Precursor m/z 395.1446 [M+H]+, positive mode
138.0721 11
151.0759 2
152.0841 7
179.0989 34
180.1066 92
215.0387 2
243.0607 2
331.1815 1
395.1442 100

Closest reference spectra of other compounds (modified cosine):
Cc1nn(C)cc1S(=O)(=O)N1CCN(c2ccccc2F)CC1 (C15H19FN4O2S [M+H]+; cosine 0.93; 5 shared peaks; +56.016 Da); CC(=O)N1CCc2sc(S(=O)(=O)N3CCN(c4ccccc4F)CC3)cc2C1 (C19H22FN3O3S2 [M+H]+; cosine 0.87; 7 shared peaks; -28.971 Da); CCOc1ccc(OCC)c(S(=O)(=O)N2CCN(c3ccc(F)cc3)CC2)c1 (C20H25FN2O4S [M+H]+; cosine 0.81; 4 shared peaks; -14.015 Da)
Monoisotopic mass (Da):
394.1363
Possible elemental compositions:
C12H29ClFN4O3PS (+0.7 ppm), C19H23FN2O4S (+2.7 ppm), C27H22OS (-4.6 ppm), C14H27ClF3N2O3P (-6.8 ppm); 153 CHNOPSFCl formulas within 10 ppm
What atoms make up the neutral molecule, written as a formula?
C19H23FN2O4S
Molecular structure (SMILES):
c1(N2CCN(S(=O)(=O)c3cc(OC)c(C)cc3OC)CC2)ccc(F)cc1
Which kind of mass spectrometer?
Bruker timsTOF Pro 2
Which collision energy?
20 eV
CCS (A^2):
191.6
